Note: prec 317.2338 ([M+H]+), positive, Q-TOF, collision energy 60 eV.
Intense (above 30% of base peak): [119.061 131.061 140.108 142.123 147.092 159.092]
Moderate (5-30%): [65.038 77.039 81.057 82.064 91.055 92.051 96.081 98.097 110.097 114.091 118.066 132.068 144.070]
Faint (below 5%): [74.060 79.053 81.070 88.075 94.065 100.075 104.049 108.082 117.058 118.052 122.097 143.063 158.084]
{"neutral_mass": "316.2263", "formula": "C18H28N4O", "smiles": "CCn1c(CNCC2CCN(CCO)CC2)nc2ccccc21"}
